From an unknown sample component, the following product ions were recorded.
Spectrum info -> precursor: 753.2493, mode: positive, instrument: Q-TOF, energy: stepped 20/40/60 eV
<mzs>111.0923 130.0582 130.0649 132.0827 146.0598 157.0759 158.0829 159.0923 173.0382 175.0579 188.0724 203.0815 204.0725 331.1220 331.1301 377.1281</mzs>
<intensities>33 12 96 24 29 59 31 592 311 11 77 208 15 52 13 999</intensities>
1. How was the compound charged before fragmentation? [2M+H]+
2. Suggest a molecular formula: C17H20N4O4S
3. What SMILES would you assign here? Cc1nn(C)c(C)c1S(=O)(=O)NC(Cc1c[nH]c2ccccc12)C(=O)O
